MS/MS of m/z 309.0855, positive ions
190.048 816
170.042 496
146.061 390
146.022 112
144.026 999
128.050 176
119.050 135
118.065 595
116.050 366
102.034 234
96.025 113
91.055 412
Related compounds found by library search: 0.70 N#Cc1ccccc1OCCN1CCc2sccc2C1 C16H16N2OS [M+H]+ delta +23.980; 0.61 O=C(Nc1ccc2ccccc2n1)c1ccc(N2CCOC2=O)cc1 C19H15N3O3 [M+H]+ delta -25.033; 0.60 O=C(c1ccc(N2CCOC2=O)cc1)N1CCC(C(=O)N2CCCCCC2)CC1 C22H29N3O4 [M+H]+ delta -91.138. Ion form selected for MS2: [M+H]+. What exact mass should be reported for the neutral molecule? 308.0773. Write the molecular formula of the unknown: C15H11F3N2O2. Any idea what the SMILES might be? N#Cc1cccc(OCCn2cccc(C(F)(F)F)c2=O)c1. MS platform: Bruker timsTOF Pro 2. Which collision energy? 40 eV. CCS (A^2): 167.2.
